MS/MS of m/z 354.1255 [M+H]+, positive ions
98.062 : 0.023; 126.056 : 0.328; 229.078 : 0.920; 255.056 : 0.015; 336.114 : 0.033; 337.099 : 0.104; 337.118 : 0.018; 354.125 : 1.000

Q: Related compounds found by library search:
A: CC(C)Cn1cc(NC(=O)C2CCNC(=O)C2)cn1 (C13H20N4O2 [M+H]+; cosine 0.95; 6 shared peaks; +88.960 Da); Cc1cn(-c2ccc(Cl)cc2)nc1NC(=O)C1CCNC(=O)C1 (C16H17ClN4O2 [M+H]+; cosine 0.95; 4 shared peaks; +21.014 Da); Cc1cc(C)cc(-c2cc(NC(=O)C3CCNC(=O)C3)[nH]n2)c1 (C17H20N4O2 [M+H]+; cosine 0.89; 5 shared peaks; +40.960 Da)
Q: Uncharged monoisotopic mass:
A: 353.1176
Q: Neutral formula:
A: C19H16FN3O3
Q: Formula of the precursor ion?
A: C19H17FN3O3+
Q: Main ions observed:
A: 337.099 C19H14FN2O3+; 229.078 C13H10FN2O+; 126.056 C6H8NO2+
Q: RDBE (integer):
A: 13
Q: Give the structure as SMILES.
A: O=C1CC(C(=O)Nc2ccc3nc(-c4ccc(F)cc4)oc3c2)CCN1
Q: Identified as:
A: N-[2-(4-fluorophenyl)-1,3-benzoxazol-6-yl]-2-oxopiperidine-4-carboxamide
Q: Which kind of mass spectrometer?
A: Bruker timsTOF Pro 2
Q: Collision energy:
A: 20 eV
Q: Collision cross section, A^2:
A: 216.2
